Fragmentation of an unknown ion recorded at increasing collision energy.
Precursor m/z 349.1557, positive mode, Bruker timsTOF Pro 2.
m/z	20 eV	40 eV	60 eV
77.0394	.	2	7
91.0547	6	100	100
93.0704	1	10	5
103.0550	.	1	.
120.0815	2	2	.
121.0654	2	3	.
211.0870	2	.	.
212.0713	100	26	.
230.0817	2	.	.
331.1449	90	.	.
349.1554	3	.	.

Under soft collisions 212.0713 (C13H10NO2+) leads; under hard collisions 91.0547 (C7H7+) leads.
{"adduct": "[M+H]+", "formula": "C21H20N2O3", "smiles": "O=C(NCc1ccccc1CO)c1cccn(Cc2ccccc2)c1=O"}
